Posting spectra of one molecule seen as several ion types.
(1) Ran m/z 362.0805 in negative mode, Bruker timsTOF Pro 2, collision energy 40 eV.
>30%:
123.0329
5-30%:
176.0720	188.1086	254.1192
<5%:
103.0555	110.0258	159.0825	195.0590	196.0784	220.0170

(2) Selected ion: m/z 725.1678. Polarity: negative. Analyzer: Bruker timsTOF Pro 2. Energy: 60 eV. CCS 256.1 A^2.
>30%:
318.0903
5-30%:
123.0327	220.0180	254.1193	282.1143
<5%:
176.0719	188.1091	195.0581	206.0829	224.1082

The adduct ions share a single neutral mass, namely 363.0878 from 362.0805 as [M-H]-; 363.0875 from 725.1678 as [2M-H]-.
Formula	C18H18ClNO5
Fragments	from the [2M-H]- precursor, 318.0903 C17H17ClNO3-; 282.1143 C17H16NO3-; 254.1193 C16H16NO2-
Name	5-({[4-(2-chlorophenyl)oxan-4-yl]methyl}carbamoyl)furan-2-carboxylic acid
Smiles	O=C(O)c1ccc(C(=O)NCC2(c3ccccc3Cl)CCOCC2)o1
